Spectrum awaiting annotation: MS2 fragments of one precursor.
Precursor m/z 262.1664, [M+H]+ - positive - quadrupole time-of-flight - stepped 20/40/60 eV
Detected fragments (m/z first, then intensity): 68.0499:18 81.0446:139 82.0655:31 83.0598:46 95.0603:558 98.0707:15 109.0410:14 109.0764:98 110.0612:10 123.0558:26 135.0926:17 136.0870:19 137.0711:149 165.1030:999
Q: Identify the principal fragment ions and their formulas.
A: 165.1030 C9H13N2O+; 137.0711 C7H9N2O+; 109.0764 C6H9N2+; 95.0603 C5H7N2+; 81.0446 C4H5N2+
Q: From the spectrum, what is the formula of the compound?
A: C13H19N5O
Q: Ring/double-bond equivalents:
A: 7
Q: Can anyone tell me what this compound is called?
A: (2R,3S)-2-(1-methyl-1H-pyrazol-4-yl)-N-[(1H-pyrazol-3-yl)methyl]oxan-3-amine
Q: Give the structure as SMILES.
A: Cn1cc(C2OCCCC2NCc2cc[nH]n2)cn1
